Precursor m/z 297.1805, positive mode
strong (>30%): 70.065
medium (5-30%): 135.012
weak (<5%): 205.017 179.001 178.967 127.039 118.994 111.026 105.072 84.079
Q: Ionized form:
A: [M+H]+
Q: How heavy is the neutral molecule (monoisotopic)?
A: 296.1736
Q: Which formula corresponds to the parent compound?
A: C15H24N2O4
Q: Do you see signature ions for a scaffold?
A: 70.065 = pyrrolinium (proline/pyrrolidine immonium)
Q: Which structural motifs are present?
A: carboxylic acid, amide, piperidine, pyrrolidine
Q: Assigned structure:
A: CCCC(=O)N1CCCC1C(=O)N1CCCC(C(=O)O)C1
Q: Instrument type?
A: Bruker timsTOF Pro 2
Q: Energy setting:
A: 60 eV
Q: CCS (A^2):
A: 164.0
